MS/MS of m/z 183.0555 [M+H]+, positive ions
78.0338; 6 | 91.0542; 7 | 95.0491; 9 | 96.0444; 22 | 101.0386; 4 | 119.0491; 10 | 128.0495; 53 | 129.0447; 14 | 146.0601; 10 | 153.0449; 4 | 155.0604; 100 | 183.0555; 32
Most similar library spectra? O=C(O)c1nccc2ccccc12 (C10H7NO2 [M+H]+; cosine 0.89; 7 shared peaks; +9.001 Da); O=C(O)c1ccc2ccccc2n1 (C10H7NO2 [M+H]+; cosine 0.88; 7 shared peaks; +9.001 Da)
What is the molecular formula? C11H6N2O
Index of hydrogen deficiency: 10
Common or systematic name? 1,8-Diazafluoren-9-one
Can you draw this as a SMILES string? O=C1c2ncccc2-c2cccnc21
Which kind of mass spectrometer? Orbitrap ID-X
CE: NCE 60%
